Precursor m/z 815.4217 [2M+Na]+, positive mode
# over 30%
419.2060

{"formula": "C22H28N4O3", "instrument": "Bruker timsTOF Pro 2", "collision_energy": "40 eV", "ccs": "288.6"}
